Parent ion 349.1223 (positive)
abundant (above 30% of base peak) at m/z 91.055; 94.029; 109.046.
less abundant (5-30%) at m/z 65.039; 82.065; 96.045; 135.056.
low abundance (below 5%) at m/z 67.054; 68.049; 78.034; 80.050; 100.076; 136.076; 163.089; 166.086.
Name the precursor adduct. [M+H]+. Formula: C17H20N2O4S. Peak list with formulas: 135.056 C7H7N2O+; 96.045 C5H6NO+; 94.029 C5H4NO+; 91.055 C7H7+; 65.039 C5H5+. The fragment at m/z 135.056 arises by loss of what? C10H14O3S. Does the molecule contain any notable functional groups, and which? amide, alcohol, benzene ring, pyrrolidine. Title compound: {1-[1-(4-methylbenzenesulfonyl)-1H-pyrrole-3-carbonyl]pyrrolidin-3-yl}methanol. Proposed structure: Cc1ccc(S(=O)(=O)n2ccc(C(=O)N3CCC(CO)C3)c2)cc1. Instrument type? Bruker timsTOF Pro 2. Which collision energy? 60 eV. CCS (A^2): 185.4.
